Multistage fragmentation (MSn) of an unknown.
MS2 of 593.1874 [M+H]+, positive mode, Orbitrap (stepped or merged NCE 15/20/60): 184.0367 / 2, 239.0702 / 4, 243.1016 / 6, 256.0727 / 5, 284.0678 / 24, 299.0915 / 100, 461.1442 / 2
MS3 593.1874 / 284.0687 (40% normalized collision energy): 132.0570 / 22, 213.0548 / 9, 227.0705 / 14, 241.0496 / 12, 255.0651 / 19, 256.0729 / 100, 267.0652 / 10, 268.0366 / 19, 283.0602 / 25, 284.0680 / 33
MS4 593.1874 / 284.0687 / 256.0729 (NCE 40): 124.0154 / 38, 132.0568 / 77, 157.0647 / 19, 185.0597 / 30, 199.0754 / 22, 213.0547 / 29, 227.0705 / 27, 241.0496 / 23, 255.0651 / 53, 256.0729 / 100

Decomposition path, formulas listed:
C28H33O14+, minus C12H21O9 gives C16H12O5+, minus CO gives C15H12O4+
{"formula": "C28H32O14", "class": "Isoflavonoid O-glycosides", "smiles": "COc1ccc(-c2coc3cc(OC4OC(COC5OCC(O)(CO)C5O)C(O)C(O)C4O)c(OC)cc3c2=O)cc1"}
